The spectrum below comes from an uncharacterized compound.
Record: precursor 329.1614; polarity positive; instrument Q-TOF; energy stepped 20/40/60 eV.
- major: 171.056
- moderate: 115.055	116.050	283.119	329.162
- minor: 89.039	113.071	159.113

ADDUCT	[M+H]+
FORMULA	C17H20N4O3
SMILES	CCOC(=O)N1CCN(C(=O)c2cc(-c3ccccc3)[nH]n2)CC1
